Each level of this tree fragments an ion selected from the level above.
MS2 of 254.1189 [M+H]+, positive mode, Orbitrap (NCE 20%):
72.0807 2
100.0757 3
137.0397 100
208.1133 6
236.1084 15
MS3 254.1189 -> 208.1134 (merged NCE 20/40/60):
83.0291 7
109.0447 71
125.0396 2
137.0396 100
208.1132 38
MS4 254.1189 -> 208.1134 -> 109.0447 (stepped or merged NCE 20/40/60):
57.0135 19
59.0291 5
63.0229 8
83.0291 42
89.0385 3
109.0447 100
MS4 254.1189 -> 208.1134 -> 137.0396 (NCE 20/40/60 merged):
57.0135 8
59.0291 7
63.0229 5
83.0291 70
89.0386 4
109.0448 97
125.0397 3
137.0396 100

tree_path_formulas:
C13H17FNO3+ -(CH2O2)-> C12H15FNO+ -(C5H9NO)-> C7H6F+
C13H17FNO3+ -(CH2O2)-> C12H15FNO+ -(C4H9N)-> C8H6FO+
1. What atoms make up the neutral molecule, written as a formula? C13H16FNO3
2. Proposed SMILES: O=C(NCC(C)(C)C(=O)O)c1ccc(F)cc1C
